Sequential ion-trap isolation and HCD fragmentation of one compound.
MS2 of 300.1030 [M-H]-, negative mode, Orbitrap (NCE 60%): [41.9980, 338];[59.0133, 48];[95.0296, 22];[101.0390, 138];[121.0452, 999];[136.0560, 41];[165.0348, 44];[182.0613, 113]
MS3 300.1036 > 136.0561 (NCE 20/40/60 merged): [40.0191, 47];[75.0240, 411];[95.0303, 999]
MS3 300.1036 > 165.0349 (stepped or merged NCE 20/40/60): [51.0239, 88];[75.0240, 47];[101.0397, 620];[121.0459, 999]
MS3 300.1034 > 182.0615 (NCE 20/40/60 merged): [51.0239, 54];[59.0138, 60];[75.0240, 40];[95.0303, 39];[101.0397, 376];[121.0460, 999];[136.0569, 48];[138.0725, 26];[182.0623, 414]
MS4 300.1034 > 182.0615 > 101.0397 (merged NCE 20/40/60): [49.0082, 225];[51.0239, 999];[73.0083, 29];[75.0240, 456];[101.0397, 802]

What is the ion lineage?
C17H15FNO3- -(C9H8O3)-> C8H7FN-
Question: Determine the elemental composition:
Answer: C17H16FNO3
Question: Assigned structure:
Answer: c1ccccc1CC(=O)NC(CC(=O)O)c1cccc(F)c1
